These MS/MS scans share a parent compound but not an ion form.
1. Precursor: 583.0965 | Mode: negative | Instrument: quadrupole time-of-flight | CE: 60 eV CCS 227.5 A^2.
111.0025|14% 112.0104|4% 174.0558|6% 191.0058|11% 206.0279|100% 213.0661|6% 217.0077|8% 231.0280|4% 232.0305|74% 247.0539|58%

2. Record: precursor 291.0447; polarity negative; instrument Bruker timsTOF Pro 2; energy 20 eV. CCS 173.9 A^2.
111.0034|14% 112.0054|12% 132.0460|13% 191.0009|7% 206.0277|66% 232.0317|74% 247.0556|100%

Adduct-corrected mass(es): 292.0519 from 583.0965 as [2M-H]-, 292.0520 from 291.0447 as [M-H]-.
formula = C13H12N2O4S
fragments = from the [2M-H]- precursor, 112.0104 C4H4N2S-, 111.0025 C4H3N2S-
smiles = COc1cccc(C(=O)NCc2nc(C(=O)O)cs2)c1
